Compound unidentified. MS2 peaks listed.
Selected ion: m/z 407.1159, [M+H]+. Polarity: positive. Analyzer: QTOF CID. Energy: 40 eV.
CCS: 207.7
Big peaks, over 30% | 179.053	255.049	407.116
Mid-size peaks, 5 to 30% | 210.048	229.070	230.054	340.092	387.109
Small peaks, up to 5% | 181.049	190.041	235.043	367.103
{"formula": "C19H17F3N4OS", "smiles": "CC1CCc2sc(C(=O)Nc3ccc(-n4cncn4)cc3C(F)(F)F)cc2C1"}
